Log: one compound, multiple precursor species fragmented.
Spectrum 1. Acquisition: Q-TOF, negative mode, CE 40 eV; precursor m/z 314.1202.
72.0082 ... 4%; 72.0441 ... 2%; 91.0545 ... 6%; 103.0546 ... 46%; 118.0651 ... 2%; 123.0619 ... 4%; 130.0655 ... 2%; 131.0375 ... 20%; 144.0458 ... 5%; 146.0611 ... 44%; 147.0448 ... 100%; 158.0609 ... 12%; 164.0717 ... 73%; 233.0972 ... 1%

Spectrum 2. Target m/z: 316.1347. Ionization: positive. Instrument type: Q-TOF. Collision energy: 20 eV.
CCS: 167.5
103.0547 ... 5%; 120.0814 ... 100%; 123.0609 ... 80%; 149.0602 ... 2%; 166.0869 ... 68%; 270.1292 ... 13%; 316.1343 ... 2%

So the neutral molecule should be 315.1275 from 314.1202 as [M-H]-; 315.1274 from 316.1347 as [M+H]+.
Formula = C18H18FNO3
Fragments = from the [M-H]- precursor, 164.0717 C9H10NO2-; 147.0448 C9H7O2-; 146.0611 C9H8NO-; 131.0375 C8H5NO-; 103.0546 C8H7-
Smiles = CC(C(=O)NC(Cc1ccccc1)C(=O)O)c1ccccc1F
